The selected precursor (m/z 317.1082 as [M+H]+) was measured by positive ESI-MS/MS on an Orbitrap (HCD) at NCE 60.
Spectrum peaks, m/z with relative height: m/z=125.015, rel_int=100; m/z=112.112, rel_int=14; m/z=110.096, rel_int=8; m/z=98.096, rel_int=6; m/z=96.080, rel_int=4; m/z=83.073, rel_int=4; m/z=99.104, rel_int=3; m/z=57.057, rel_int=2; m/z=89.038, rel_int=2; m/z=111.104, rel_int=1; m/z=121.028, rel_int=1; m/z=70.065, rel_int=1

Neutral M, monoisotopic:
316.1012
Identify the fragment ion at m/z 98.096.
C6H12N+
Class-specific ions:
125.015 = chlorobenzyl
Determine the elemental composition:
C14H21ClN2O2S
Resolved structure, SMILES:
O=S(=O)(Cc1ccccc1Cl)NCC1CCN(C)CC1
